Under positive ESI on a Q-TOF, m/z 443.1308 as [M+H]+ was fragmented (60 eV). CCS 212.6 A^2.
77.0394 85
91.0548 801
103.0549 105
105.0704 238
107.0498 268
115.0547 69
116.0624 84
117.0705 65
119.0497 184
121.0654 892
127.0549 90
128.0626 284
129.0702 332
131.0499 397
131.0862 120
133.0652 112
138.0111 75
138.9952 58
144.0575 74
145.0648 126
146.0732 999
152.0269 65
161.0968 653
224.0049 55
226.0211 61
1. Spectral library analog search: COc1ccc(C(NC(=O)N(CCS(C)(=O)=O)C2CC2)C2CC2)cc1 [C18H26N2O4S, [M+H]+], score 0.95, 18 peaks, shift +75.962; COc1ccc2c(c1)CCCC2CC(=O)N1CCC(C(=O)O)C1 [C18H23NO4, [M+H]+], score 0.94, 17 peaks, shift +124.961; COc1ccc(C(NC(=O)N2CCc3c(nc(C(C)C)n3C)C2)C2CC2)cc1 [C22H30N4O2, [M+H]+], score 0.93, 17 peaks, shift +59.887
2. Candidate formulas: C17H26ClF3N4S2 (-1.0 ppm), C22H23ClN4O2S (+1.1 ppm), C17H23N4O8P (-4.1 ppm), C17H20ClF5N4O2 (+9.1 ppm), C31H19FS (+9.9 ppm); 297 CHNOPSFCl formulas within 10 ppm
3. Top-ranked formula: C22H23ClN4O2S
4. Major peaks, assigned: 161.0968 C11H13O+; 131.0499 C9H7O+; 129.0702 C10H9+; 128.0626 C10H8+; 121.0654 C8H9O+; 107.0498 C7H7O+; 105.0704 C8H9+; 91.0548 C7H7+
5. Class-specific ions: 91.0548 = benzyl/tropylium
6. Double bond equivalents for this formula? 13
7. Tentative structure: c1cc(OC)ccc1C(NC(=O)CSc1nnc(-c2ccc(Cl)cc2)n1C)C1CC1
